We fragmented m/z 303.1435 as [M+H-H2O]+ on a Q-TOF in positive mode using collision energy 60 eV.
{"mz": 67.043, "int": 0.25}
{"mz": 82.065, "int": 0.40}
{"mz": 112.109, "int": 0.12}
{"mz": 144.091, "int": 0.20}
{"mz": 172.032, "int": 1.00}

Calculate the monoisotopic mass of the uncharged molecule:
320.1460
Which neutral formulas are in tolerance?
C10H20F4N4O3 (-1.1 ppm), C13H19F3N4O2 (+2.4 ppm), C11H24N6OS2 (+4.6 ppm), C8H20ClF3N8 (+5.1 ppm); 32 CHNOPSFCl formulas within 10 ppm
Composition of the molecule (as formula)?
C13H19F3N4O2
Fragment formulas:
172.032 C6H4F2N3O+, 82.065 C5H8N+, 67.043 C4H5N+
SMILES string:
Cn1cc(NC(=O)N(CC(C)(C)O)C2CC2)c(C(F)(F)F)n1
